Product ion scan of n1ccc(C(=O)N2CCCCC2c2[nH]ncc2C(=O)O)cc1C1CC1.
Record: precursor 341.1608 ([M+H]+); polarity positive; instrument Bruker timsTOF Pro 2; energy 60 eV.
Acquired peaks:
#mz  norm. int. %  Annotation
78.035  8  C5H4N+
91.055  62
92.050  60  C6H6N+
106.065  9  C7H8N+
117.058  31  C8H7N+
118.066  53  C8H8N+
119.073  61  C8H9N+
120.081  100  C8H10N+
121.040  14  C6H5N2O+
133.076  9  C8H9N2+
133.089  10
146.097  8
148.052  17  C7H6N3O+
148.076  16  C9H10NO+
163.088  10  C9H11N2O+
176.082  21  C9H10N3O+
CCS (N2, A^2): 180.2
